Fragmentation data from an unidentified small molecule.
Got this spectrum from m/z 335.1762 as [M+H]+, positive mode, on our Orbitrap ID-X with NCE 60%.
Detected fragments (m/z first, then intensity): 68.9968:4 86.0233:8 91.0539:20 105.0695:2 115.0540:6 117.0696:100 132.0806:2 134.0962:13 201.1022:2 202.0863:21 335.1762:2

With [M+H]+ as the ion type, we get M = 335.1762 - 1.0073 = 334.1689.
Formula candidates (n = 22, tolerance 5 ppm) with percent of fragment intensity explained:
C18H23FN2O3 -1.0 ppm, 100%
C12H24FN6O2P +2.0 ppm, 97%
C21H22N2O2 +2.4 ppm, 100%
Parsimony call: C21H22N2O2 (+2.4 ppm, RDBE 12) beats C18H23FN2O3, which covers the fragments equally but needs more heteroatom kinds.
Breaking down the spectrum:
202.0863 C12H12NO2+, loss of C9H11N
134.0962 C9H12N+, loss of C12H11NO2
117.0696 C9H9+, loss of C12H14N2O2
115.0540 C9H7+, loss of C12H16N2O2
91.0539 C7H7+, loss of C14H16N2O2; benzyl/tropylium
Taken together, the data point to c1ccc(CC2COC(CC3=NC(Cc4ccccc4)CO3)=N2)cc1 (C21H22N2O2).
